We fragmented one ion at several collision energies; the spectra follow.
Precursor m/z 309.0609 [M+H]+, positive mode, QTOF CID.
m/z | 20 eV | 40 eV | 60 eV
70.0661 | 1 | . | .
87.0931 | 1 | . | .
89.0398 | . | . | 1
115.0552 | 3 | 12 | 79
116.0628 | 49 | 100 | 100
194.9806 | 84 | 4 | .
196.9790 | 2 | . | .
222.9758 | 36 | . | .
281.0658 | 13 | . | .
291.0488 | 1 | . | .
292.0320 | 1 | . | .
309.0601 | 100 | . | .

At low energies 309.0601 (C14H18BrN2O+) dominates the spectrum; 116.0628 (C9H8+) does so at high energies.
fragments	281.0658 C13H18BrN2+; 222.9758 C10H8BrO+; 194.9806 C9H8Br+; 116.0628 C9H8+; 115.0552 C9H7+
formula	C14H17BrN2O
smiles	NC1CCN(C(=O)C2(c3ccc(Br)cc3)CC2)C1
